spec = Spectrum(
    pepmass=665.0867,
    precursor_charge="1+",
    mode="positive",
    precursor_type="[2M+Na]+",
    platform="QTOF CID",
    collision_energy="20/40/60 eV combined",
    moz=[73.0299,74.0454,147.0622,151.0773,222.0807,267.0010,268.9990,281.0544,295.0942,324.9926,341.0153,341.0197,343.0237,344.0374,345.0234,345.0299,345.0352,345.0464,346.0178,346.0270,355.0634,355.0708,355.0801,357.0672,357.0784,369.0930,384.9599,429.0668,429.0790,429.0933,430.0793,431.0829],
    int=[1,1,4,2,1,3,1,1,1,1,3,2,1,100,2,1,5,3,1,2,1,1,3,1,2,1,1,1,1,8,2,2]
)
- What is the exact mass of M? 321.0482
- Predicted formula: C12H13F2NO5S
- Parent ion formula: C24H26F4N2NaO10S2+
- Detected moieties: carboxylic acid, sulfonamide, benzene ring, morpholine, aryl fluoride
- Candidate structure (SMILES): O=C(O)C1COCCN1S(=O)(=O)Cc1cccc(F)c1F
